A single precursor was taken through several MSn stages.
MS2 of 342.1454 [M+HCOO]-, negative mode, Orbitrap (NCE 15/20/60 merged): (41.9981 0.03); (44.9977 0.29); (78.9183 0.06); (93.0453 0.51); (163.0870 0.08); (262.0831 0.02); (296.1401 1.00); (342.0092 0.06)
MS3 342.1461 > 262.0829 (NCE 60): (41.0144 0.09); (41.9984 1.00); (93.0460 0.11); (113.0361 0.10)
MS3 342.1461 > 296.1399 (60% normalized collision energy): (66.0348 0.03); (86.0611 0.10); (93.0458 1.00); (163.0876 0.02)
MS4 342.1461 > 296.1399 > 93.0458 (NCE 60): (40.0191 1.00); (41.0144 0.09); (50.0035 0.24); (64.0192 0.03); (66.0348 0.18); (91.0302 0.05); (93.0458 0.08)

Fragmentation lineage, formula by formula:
C18H20N3O4- -(CH2O2)-> C17H18N3O2- -(C12H13NO2)-> C5H5N2-
From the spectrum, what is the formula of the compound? C17H19N3O2
Which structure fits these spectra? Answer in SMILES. O=C(NCc1ccccc1)c1ccnc(NC(=O)C(C)C)c1
